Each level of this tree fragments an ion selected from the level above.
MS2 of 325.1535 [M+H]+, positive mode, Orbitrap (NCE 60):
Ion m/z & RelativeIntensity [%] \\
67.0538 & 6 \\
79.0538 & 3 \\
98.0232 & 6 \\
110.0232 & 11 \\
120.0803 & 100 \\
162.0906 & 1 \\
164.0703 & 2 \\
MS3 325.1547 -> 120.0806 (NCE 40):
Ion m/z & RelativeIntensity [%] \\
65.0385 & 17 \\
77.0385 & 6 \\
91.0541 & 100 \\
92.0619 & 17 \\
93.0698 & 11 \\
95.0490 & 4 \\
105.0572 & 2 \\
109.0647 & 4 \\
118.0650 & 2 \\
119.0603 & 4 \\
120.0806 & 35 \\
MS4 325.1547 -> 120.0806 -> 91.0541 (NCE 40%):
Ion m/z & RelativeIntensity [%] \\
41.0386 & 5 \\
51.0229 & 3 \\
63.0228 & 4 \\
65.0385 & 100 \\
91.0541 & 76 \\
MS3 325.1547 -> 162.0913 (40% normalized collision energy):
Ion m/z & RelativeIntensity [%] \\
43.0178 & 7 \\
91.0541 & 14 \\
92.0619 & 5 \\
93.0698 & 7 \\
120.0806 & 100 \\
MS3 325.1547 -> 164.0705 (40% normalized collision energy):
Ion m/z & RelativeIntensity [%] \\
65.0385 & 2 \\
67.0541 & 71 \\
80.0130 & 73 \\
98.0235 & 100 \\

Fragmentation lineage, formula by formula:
C19H21N2O3+ -(C11H11NO3)-> C8H10N+ -(CH3N)-> C7H7+
C19H21N2O3+ -(C9H9NO2)-> C10H12NO+
C19H21N2O3+ -(C10H11NO)-> C9H10NO2+
{"formula": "C19H20N2O3", "smiles": "CC(=O)N(CN1C(=O)C2C3C=CC(C3)C2C1=O)c1ccc(C)cc1"}
